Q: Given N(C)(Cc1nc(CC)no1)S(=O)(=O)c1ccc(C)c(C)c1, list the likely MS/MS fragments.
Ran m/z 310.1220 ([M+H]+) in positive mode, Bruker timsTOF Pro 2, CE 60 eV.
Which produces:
s, above 30% of base peak: [77.0394 [C6H5+],79.0550,103.0550 [C8H7+],105.0706 [C8H9+]]
CCS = 170.6
